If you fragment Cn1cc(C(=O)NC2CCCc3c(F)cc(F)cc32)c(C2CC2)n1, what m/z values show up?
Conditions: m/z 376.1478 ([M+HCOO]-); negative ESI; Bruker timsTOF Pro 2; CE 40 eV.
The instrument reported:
m/z;intensidade;atribuição
121.0786;0.056;
127.0370;0.077;C7H5F2-
160.0558;1.000;C10H7FN-
163.0357;0.089;C10H5F2-
164.0834;0.580;C8H10N3O-
180.0631;0.030;C10H8F2N-
190.0991;0.027;C10H12N3O-
200.0699;0.066;
208.0584;0.063;C11H8F2NO-
330.1447;0.589;C18H18F2N3O-
CCS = 192.3
